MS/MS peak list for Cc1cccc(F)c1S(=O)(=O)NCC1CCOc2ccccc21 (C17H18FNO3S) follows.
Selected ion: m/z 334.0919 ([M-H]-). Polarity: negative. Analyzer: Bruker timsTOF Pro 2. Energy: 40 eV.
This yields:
strong (>30%): 109.046 [C7H6F-] 133.066 [C9H9O-] 188.018 [C7H7FNO2S-]
medium (5-30%): 77.965 [NO2S-] 120.045 124.057 155.017 [C7H7O2S-] 168.013 [C7H6NO2S-] 173.008 [C7H6FO2S-]
weak (<5%): 89.040 [C7H5-] 104.052 154.009
CCS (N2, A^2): 178.1
